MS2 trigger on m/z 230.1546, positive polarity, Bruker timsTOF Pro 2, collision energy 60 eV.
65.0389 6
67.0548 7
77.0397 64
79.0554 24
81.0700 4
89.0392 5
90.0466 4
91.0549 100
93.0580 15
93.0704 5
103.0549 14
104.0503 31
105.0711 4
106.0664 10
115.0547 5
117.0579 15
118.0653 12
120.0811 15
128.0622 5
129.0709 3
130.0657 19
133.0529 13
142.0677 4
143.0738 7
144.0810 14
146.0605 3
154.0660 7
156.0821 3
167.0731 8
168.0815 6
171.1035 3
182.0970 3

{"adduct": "[M+H-NH3]+", "formula": "C15H22N2O", "fragments": "130.0657 C9H8N+, 120.0811 C8H10N+, 117.0579 C8H7N+, 104.0503 C7H6N+, 93.0580 C6H7N+, 91.0549 C7H7+, 79.0554 C6H7+, 77.0397 C6H5+", "name": "2-[(cyclohexylmethyl)amino]-6-methylbenzamide", "smiles": "Cc1cccc(NCC2CCCCC2)c1C(N)=O"}
